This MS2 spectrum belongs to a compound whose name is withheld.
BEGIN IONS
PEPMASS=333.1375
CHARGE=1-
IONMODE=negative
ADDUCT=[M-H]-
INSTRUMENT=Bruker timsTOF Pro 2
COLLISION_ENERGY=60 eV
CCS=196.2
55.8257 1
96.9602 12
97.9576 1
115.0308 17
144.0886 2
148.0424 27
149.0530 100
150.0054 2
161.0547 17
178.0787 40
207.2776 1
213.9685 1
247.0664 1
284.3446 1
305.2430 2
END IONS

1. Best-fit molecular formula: C16H19FN4O3
2. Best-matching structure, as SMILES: CC(=O)N1CC(O)CC1C(=O)NCCc1nc2cc(F)ccc2[nH]1
